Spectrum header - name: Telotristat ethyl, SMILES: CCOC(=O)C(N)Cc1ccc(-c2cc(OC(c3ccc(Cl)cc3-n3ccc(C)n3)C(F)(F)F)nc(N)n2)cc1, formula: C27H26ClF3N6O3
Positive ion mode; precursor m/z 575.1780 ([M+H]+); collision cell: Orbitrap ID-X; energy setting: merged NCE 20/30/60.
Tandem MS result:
273.0397:100[C12H9ClF3N2+] 204.0446:49 163.0181:4 238.0709:3 203.0368:2[C11H8ClN2+] 197.0446:2
